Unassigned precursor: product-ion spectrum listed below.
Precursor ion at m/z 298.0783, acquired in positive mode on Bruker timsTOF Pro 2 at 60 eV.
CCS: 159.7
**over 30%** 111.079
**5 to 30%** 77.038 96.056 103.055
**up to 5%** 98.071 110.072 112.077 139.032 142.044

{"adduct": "[M+H]+", "formula": "C13H16ClN3OS", "smiles": "Cc1nnc(CS(=O)C(C)c2ccccc2Cl)n1C"}
